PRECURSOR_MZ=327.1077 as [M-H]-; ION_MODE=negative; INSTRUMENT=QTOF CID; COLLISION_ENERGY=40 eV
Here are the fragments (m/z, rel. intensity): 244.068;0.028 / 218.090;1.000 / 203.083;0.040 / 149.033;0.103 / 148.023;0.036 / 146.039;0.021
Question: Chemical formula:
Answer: C14H15F3N4O2
Question: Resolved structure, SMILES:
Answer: Cc1ncoc1C(=O)N1CCCC(c2cc(C(F)(F)F)[nH]n2)C1
